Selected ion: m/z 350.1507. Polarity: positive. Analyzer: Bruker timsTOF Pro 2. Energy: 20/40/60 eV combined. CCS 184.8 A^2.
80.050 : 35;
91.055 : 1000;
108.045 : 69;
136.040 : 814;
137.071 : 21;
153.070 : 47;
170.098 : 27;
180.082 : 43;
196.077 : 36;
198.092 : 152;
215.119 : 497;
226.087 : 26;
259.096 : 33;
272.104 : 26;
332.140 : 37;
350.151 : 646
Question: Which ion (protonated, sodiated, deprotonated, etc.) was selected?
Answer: [M+H]+
Question: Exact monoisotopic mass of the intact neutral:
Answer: 349.1426
Question: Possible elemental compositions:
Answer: C13H19N9OS (+0.3 ppm), C20H19N3O3 (+2.2 ppm), C11H24N7O2PS (-4.5 ppm), C10H25FN3O7P (+5.8 ppm), C15H17F2N7O (-8.1 ppm); 64 CHNOPSFCl formulas within 10 ppm
Question: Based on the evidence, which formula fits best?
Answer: C20H19N3O3
Question: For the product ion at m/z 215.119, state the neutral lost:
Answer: C7H5NO2
Question: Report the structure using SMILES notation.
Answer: Cc1ccc(C(=O)NCc2ccnc(OCc3ccccc3)c2)c(=O)[nH]1
